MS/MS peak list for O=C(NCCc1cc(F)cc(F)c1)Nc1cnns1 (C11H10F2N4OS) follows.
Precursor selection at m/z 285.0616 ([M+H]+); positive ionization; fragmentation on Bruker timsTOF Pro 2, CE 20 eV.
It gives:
102.013 <100>
127.992 <12>
141.052 <3>
158.078 <6>
285.062 <35>
